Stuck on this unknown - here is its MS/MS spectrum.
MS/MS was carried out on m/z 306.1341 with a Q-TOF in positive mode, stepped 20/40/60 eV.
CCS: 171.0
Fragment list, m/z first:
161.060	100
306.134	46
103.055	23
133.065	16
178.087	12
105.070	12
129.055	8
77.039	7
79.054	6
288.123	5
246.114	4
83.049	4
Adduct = [M+H]+
Neutral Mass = 305.1263
Precursor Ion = C16H20NO5+
Fragments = 178.087 C10H12NO2+, 161.060 C10H9O2+, 133.065 C9H9O+, 129.055 C6H9O3+, 105.070 C8H9+, 103.055 C8H7+, 79.054 C6H7+, 77.039 C6H5+
Diagnostic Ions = 77.039 = phenyl
Formula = C16H19NO5
Rdbe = 8
Groups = carboxylic acid, amide, benzene ring
Smiles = O=C(O)CC1(NC(=O)c2ccc3c(c2)CCOC3)CCOC1
Name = 2-[3-(3,4-dihydro-1H-2-benzopyran-6-amido)oxolan-3-yl]acetic acid
